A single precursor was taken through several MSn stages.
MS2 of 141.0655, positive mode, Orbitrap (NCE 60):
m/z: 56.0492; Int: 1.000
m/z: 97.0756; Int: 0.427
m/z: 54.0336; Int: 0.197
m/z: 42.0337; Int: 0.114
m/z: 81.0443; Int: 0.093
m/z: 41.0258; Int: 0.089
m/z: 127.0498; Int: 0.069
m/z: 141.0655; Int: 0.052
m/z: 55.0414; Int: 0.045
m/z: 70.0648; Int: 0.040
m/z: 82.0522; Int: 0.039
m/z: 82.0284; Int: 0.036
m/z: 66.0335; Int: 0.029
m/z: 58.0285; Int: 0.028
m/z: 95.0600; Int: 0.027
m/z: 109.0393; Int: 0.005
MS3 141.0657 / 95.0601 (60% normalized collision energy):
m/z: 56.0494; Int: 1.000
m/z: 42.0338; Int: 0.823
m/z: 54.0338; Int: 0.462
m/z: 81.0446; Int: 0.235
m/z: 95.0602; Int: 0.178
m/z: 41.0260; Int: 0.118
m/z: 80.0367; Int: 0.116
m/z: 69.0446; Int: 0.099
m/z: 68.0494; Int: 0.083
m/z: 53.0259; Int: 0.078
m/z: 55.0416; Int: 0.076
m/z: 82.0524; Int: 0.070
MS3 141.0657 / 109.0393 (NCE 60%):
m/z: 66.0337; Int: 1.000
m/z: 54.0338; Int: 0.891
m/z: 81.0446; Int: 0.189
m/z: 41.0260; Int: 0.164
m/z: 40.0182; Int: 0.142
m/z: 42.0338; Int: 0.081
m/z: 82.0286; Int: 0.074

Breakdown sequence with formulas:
C6H9N2O2+, minus CH2O2 gives C5H7N2+
C6H9N2O2+, minus CH4O gives C5H5N2O+
adduct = [M+H]+
formula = C6H8N2O2
smiles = Cc1ncc(C(=O)O)n1C
